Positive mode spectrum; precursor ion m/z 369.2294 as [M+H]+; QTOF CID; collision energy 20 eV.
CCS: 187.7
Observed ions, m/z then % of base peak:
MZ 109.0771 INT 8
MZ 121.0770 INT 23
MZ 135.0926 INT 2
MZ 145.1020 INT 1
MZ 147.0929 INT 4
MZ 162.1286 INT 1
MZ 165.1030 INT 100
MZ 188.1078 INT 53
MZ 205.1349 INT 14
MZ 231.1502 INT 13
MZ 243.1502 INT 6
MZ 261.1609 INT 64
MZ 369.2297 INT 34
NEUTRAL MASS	368.2212
PRECURSOR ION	C21H29N4O2+
FRAGMENTS	261.1609 C15H21N2O2+; 188.1078 C12H14NO+; 165.1030 C9H13N2O+
FORMULA	C21H28N4O2
RDBE	10
GROUPS	urea, benzene ring, pyrazole
SMILES	Cn1nccc1C1CC(NC(=O)N2CCCc3ccccc3CC2)CCO1
